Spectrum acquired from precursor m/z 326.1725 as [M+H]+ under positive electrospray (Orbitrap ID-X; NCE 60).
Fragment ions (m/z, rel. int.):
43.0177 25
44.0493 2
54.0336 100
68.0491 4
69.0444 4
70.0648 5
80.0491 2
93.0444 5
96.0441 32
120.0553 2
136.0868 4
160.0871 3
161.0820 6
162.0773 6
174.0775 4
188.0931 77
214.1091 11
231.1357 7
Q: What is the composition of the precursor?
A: C16H20N7O+
Q: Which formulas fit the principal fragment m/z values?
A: 231.1357 C11H15N6+; 214.1091 C11H12N5+; 188.0931 C9H10N5+; 96.0441 C5H6NO+; 54.0336 C3H4N+
Q: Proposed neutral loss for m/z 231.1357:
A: C5H5NO
Q: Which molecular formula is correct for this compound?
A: C16H19N7O
Q: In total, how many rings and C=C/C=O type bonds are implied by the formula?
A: 11
Q: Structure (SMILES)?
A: Cc1oncc1CN1CCN(c2cc(-n3cccn3)ncn2)CC1
